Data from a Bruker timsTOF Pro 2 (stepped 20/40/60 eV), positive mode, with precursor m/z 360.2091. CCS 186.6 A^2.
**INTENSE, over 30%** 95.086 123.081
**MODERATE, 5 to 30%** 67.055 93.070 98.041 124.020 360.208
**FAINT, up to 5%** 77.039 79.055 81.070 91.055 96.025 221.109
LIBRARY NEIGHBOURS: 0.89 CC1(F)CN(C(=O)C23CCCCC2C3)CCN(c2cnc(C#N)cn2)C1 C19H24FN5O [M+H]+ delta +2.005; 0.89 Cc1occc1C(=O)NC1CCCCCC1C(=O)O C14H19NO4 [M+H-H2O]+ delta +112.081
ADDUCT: [M+H]+
FORMULA: C20H26FN3O2
FRAGMENTS: 124.020 C6H3FNO+, 98.041 C5H5FN+, 95.086 C7H11+, 93.070 C7H9+, 67.055 C5H7+
RDBE: 9
SMILES: CC1CC(NC(=O)C23CCCCC2C3)CCN1C(=O)c1ccncc1F
